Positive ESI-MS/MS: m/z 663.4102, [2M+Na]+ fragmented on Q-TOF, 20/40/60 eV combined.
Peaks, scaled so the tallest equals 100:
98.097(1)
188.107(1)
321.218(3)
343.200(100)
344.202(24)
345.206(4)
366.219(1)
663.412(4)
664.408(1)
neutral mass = 320.2100
formula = C18H28N2O3
fragments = 343.200 C18H28N2NaO3+
rdbe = 6
smiles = C1(OC)CCC(NC(=O)N2CCCCCC2c2ccco2)CC1
